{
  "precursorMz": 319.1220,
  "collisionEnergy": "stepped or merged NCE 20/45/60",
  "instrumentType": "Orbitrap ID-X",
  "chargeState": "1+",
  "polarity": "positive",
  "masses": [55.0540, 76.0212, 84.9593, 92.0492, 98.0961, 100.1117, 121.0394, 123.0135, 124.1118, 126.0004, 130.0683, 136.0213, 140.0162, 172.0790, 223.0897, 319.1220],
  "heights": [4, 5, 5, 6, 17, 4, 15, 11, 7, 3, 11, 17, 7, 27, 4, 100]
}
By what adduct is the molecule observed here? [M+H]+. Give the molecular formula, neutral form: C15H18N4O2S. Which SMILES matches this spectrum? c1(-c2nnc(SCC(=O)N3CCCCCC3)o2)ccncc1.
